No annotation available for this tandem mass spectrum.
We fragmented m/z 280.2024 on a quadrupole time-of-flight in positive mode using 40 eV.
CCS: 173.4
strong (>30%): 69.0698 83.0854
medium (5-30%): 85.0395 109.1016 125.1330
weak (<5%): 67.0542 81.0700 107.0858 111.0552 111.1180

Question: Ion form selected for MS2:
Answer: [M+H]+
Question: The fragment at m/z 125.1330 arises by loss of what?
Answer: C6H9N3O2
Question: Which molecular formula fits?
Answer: C15H25N3O2
Question: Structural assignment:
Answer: CC(NC(=O)CC1CCC(C)(C)CC1)c1nc(C)no1
